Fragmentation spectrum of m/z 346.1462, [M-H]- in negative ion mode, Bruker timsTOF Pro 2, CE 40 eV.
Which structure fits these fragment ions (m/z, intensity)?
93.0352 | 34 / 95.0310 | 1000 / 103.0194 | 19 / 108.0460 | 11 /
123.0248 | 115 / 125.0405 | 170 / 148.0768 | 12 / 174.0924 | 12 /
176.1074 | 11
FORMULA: C19H22FNO4
SMILES: O=C(O)C12CC(C(=O)N3CCC(OCc4ccc(F)cc4)CC3)(C1)C2
NAME: 3-{4-[(4-fluorophenyl)methoxy]piperidine-1-carbonyl}bicyclo[1.1.1]pentane-1-carboxylic acid
